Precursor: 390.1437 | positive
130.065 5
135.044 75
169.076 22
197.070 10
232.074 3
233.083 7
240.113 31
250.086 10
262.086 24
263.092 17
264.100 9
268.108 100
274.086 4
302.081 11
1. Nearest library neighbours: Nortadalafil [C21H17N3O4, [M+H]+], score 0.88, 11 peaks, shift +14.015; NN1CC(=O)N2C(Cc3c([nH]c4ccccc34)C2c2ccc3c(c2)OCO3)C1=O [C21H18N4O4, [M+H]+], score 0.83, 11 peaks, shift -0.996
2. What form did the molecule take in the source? [M+H]+
3. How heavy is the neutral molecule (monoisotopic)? 389.1376
4. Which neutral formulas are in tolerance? C22H19N3O4 (-2.9 ppm), C14H26ClF2N3O3S (+3.3 ppm), C15H19N9O2S (-4.7 ppm), C15H25ClN5O3P (-5.0 ppm); 61 CHNOPSFCl formulas within 5 ppm
5. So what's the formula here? C22H19N3O4
6. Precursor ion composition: C22H20N3O4+
7. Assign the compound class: Indoles and derivatives / Pyridoindoles
8. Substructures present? lactam, benzene ring, indole, piperazine
9. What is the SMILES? CN1CC(=O)N2C(Cc3c([nH]c4ccccc34)C2c2ccc3c(c2)OCO3)C1=O
10. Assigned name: Tadalafil
11. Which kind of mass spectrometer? Orbitrap ID-X
12. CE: NCE 30
